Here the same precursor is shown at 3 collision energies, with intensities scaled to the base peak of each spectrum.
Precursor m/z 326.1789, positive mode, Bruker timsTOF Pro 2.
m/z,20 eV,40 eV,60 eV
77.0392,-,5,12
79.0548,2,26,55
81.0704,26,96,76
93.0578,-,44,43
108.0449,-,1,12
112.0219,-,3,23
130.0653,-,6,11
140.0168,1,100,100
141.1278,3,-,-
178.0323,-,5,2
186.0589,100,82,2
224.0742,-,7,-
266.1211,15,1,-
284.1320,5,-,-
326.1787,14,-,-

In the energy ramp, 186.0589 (C8H12NO2S+) starts as the base peak and 140.0168 (C6H6NOS+) ends as it.
ADDUCT: [M+H]+
FORMULA: C17H27NO3S
SMILES: CCS(=O)(=O)c1ccccc1NC1CCC(OC(C)C)CC1
